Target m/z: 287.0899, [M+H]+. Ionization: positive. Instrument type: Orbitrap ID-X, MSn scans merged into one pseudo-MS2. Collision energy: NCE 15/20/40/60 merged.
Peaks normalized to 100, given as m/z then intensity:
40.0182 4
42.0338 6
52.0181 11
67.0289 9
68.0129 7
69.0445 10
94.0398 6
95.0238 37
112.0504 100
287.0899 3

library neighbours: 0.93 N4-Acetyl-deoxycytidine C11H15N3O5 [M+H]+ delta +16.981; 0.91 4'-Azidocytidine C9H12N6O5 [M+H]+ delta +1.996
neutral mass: 286.0826
formula: C9H11FN6O4
smiles: c1cn(C2OC(CO)(N=[N+]=[N-])C(O)C2F)c(=O)nc1N
name: Azvudine
